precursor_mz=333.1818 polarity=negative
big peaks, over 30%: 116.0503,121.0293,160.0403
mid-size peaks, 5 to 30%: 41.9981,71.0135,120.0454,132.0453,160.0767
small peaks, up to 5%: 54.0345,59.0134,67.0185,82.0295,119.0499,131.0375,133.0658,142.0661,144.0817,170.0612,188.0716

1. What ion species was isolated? [M-H]-
2. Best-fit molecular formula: C18H26N2O4
3. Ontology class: Amino acids, peptides, and analogues
4. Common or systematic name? proglumide
5. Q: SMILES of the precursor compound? CCCN(CCC)C(=O)C(CCC(=O)O)NC(=O)c1ccccc1
6. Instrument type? Orbitrap ID-X
7. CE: NCE 60
